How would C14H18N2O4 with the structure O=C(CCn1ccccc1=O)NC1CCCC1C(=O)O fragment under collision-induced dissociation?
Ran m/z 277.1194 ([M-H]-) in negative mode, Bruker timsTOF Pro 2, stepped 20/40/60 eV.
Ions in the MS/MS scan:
(70.030,3) <C3H4NO->
(94.030,97) <C5H4NO->
(128.072,9) <C6H10NO2->
(182.083,100) <C9H12NO3->
(277.119,27) <C14H17N2O4->
Collision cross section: 164.7
